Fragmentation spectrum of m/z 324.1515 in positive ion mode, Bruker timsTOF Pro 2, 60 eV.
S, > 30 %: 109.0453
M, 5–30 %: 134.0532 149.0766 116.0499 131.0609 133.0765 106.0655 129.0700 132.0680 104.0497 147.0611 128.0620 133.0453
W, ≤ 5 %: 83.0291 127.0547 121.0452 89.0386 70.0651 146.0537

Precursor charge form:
[M+H]+
Molecular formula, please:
C19H18FN3O
Fragment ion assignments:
149.0766 C10H10F+; 134.0532 C9H7F+; 131.0609 C8H7N2+; 116.0499 C8H6N+; 109.0453 C7H6F+
Is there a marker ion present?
109.0453 = fluorobenzyl
Canonical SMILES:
O=C(Nc1ccc2[nH]ccc2c1)N1CCCC1c1ccc(F)cc1
